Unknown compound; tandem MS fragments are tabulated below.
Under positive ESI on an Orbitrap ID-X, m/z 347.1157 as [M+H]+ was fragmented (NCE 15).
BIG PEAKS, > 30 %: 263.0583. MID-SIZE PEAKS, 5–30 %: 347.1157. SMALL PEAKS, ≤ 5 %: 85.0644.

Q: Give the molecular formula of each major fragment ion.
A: 263.0583 C13H12ClN2O2+; 85.0644 C5H9O+
Q: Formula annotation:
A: C18H19ClN2O3
Q: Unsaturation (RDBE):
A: 10
Q: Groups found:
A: amide, benzene ring, pyridine, aryl chloride
Q: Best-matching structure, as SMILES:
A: Cc1ccc(Cl)cc1NC(=O)c1ccc(OC2CCOCC2)nc1
